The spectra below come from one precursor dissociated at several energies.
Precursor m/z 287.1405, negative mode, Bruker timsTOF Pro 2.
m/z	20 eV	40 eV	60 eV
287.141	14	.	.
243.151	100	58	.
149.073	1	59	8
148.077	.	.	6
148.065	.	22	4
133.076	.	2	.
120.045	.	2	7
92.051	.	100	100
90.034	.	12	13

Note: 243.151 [C15H19N2O-] is the top peak at low CE, replaced by 92.051 [C6H6N-] once the energy is high.
- The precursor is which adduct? [M-H]-
- Formula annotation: C16H20N2O3
- Best-matching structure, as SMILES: Cc1nc(C(=O)N(C)CC2CC=CCC2)ccc1C(=O)O
